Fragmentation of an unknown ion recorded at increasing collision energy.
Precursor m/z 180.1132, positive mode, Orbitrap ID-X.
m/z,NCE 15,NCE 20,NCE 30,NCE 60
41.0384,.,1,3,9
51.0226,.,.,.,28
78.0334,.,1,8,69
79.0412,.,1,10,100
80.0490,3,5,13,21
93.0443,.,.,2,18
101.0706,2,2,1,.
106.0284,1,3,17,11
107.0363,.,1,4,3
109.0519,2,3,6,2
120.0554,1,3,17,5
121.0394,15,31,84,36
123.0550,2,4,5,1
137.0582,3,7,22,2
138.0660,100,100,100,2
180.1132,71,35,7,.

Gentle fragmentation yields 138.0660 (C6H8N3O+) as the main ion, while stronger fragmentation makes 79.0412 (C5H5N+) the main ion.
Precursor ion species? [M+H]+. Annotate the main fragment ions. 138.0660 C6H8N3O+, 137.0582 C6H7N3O+, 121.0394 C6H5N2O+, 120.0554 C6H6N3+, 106.0284 C6H4NO+, 93.0443 C5H5N2+, 80.0490 C5H6N+, 79.0412 C5H5N+. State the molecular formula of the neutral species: C9H13N3O. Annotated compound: iproniazid. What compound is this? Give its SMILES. CC(C)NNC(=O)c1ccncc1.
